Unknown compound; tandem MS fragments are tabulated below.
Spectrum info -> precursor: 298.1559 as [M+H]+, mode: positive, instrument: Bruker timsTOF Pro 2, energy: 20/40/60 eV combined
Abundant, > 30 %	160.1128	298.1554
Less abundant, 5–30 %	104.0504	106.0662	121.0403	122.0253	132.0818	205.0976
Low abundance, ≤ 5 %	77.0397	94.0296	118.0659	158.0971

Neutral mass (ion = [M+H]+): 298.1559 - 1.0073 = 297.1486 Da.
Within 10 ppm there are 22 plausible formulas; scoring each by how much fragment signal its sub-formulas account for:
C14H20FN3O3 -0.8 ppm, 100%
C15H24NO3P -2.5 ppm, 92%
C17H19N3O2 +3.0 ppm, 100%
C12H20ClN7 +5.9 ppm, 92%
C14H23N3O2S -8.3 ppm, 100%
Candidate C17H19N3O2 preferred (+3.0 ppm, RDBE 10); candidates such as C14H20FN3O3 achieve the same coverage only with more heteroatom kinds.
Which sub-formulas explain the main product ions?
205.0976 C11H13N2O2+, loss of C6H7N
160.1128 C11H14N+, loss of C6H6N2O2
132.0818 C9H10N+, loss of C8H10N2O2
122.0253 C6H4NO2+, loss of C11H16N2
106.0662 C7H8N+, loss of C10H12N2O2
These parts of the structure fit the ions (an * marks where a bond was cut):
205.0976 *CCC(CC*)NC(=O)c1cccnc1O
160.1128 *C1CCN(c2ccccc2)CC1
122.0253 *C(=O)c1cccnc1O
Spectrum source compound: c1ccnc(O)c1C(=O)NC1CCN(c2ccccc2)CC1, C17H19N3O2.
